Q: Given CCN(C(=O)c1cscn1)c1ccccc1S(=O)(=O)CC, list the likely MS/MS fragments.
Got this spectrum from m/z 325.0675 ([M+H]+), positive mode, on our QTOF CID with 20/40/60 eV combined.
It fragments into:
# m/z (Th),I(rel),assignment
111.987,100,
325.068,31,C14H17N2O3S2+
220.107,17,
215.063,13,C12H11N2S+
241.068,12,
232.066,12,C12H12N2OS+
212.076,10,C10H14NO2S+
215.058,9,
214.052,8,C9H12NO3S+
214.059,7,
Ion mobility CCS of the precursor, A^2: 159.9
